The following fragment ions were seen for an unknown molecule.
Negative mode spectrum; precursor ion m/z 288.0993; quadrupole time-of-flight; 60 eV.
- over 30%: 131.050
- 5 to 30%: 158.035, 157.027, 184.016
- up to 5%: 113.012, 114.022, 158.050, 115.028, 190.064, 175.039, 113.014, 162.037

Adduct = [M-H]-
Formula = C14H15N3O4
Smiles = COC(=O)c1cnn2ccc(NC(=O)C3CCCO3)cc12
